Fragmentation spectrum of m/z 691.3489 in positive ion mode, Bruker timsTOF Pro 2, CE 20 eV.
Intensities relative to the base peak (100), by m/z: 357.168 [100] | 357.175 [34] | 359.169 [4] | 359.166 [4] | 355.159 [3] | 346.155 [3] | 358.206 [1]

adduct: [2M+Na]+
formula: C17H23FN4O2
